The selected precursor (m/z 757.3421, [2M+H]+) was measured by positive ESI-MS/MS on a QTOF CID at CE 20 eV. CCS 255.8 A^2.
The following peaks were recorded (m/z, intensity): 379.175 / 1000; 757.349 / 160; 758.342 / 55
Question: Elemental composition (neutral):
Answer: C19H21F3N4O
Question: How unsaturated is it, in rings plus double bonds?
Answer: 10
